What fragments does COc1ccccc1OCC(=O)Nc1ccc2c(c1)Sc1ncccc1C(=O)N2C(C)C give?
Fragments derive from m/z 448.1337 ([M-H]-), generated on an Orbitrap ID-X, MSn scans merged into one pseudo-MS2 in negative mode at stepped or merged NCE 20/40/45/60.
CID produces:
over 30% at m/z 108.0216.
5 to 30% at m/z 123.0447, 448.1339, 285.0701, 242.0153, 182.0483.
up to 5% at m/z 225.1030, 347.0731, 390.1284, 240.0360, 210.0433, 241.0075.
